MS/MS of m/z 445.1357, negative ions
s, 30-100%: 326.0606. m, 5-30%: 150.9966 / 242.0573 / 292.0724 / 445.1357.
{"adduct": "[M-H]-", "neutral_mass": "446.1413", "candidate_formulas": "C14H23N8O7P (+0.5 ppm), C15H25F3N4O6S (-3.8 ppm), C24H22N4O3S (+3.8 ppm), C28H24ClFO2 (-4.3 ppm), C13H28Cl2F4N6S (+4.6 ppm); 134 CHNOPSFCl formulas within 5 ppm", "formula": "C24H22N4O3S", "smiles": "O=C(Nc1nc2c(s1)CN(Cc1ccccc1)CC2)c1cccc(N2C(=O)CCC2=O)c1", "instrument": "Orbitrap ID-X", "collision_energy": "NCE 45"}
